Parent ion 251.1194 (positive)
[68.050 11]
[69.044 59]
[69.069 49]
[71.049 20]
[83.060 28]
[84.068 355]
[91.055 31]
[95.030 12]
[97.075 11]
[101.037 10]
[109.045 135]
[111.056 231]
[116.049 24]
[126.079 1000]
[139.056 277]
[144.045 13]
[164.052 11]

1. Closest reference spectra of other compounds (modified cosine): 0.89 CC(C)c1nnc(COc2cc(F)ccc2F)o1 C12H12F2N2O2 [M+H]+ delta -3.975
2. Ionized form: [M+H]+
3. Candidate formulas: C13H15FN2O2 (+1.5 ppm), C8H16ClFN6 (+4.9 ppm), C16H14N2O (+6.0 ppm), C8H15F5N2O (+6.7 ppm), C8H18N4O3S (+8.6 ppm); 13 CHNOPSFCl formulas within 10 ppm
4. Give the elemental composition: C13H15FN2O2
5. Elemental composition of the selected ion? C13H16FN2O2+
6. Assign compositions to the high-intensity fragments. 139.056 C8H8FO+; 126.079 C6H10N2O+; 109.045 C7H6F+; 84.068 C4H8N2+; 69.044 C3H5N2+
7. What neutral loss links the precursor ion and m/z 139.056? C5H8N2O
8. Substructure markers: 109.045 = fluorobenzyl
9. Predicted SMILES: Cc1cc(F)ccc1OCc1nnc(C(C)C)o1
10. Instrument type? Bruker timsTOF Pro 2
11. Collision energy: 40 eV
12. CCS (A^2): 159.4
